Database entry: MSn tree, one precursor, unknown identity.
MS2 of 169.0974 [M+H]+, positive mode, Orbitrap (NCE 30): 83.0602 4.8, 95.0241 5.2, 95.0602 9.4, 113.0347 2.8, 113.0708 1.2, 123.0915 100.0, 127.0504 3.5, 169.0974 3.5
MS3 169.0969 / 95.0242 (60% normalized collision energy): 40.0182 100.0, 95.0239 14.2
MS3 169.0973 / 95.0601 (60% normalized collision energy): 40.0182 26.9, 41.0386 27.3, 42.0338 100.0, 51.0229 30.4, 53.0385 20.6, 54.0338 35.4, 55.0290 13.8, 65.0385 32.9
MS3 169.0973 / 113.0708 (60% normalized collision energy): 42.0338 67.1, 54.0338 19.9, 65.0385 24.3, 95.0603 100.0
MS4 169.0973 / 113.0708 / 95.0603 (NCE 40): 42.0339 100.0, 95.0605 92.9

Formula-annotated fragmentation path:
C8H13N2O2+, minus C4H10O gives C4H3N2O+
C8H13N2O2+, minus C3H6O2 gives C5H7N2+
C8H13N2O2+, minus C3H4O gives C5H9N2O+, minus H2O gives C5H7N2+
Formula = C8H12N2O2
Smiles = CCC(C(=O)O)n1nccc1C
Name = 2-(5-methyl-1H-pyrazol-1-yl)butanoic acid
